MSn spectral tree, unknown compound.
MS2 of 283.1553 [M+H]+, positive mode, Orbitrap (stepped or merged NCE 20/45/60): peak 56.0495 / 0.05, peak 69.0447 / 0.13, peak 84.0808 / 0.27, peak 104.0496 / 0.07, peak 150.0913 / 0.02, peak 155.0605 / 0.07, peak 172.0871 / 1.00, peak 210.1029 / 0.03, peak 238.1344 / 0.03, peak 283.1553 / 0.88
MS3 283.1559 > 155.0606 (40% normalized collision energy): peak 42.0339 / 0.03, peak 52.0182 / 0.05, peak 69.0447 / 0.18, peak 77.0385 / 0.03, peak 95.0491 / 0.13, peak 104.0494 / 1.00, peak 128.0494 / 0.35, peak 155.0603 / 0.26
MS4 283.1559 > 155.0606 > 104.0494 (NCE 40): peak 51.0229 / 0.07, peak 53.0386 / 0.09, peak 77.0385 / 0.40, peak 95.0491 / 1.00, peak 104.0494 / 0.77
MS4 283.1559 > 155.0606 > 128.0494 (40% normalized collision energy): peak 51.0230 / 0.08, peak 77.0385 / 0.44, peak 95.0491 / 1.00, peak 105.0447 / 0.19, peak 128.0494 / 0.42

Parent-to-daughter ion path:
C16H19N4O+ -(C6H12N2O)-> C10H7N2+ -(C3HN)-> C7H6N+
C16H19N4O+ -(C6H12N2O)-> C10H7N2+ -(CHN)-> C9H6N+
- Suggest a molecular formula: C16H18N4O
- Canonical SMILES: O=C1NCCCCC1Nc1ccnc(-c2ccccc2)n1
